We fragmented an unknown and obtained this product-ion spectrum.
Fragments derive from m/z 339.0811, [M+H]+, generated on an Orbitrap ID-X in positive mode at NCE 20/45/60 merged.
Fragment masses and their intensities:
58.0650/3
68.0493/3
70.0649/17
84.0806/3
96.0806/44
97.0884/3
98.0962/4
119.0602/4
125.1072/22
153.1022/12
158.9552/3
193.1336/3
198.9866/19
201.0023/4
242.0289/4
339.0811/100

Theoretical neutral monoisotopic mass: 338.0742. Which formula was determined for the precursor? C14H20BrN4O+. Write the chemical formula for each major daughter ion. 198.9866 C7H8BrN2+, 153.1022 C8H13N2O+, 125.1072 C7H13N2+, 96.0806 C6H10N+, 70.0649 C4H8N+. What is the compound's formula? C14H19BrN4O. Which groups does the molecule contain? lactam; tertiary amine; pyrazole; aryl bromide. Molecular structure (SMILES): O=C1C(N2CC(Cn3cc(Br)cn3)C2)CCN1C1CC1.
